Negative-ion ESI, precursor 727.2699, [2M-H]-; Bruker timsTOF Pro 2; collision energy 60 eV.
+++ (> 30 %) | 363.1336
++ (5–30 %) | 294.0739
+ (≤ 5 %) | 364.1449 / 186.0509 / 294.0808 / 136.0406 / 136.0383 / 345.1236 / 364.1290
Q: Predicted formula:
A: C19H19F3N2O2
Q: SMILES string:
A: O=C(c1ccccc1O)N1CCN(Cc2ccc(C(F)(F)F)cc2)CC1
